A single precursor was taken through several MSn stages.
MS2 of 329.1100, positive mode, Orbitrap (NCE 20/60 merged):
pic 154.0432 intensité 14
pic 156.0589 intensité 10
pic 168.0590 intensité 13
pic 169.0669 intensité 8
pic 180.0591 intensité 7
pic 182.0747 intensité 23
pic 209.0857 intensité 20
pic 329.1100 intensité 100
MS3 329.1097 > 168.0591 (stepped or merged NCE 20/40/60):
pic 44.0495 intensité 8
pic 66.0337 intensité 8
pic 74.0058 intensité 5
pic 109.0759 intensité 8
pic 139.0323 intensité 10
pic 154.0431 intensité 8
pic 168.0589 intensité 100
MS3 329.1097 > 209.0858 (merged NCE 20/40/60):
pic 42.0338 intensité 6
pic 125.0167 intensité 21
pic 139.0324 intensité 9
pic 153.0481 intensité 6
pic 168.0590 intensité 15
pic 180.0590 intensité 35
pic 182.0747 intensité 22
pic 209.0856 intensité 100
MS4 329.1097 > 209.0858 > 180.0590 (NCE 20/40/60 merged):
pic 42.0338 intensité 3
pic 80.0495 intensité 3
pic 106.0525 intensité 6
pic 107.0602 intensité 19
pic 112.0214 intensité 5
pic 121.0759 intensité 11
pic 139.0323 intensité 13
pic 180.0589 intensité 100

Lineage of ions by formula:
C13H21N4O2S2+ -(C6H11NO2S)-> C7H10N3S+
C13H21N4O2S2+ -(C4H8O2S)-> C9H13N4S+ -(CH3N)-> C8H10N3S+
{"adduct": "[M+H]+", "formula": "C13H20N4O2S2", "name": "4-[4-(cyclopropanesulfonyl)piperazin-1-yl]-6-methyl-2-(methylsulfanyl)pyrimidine", "smiles": "CSc1nc(C)cc(N2CCN(S(=O)(=O)C3CC3)CC2)n1"}
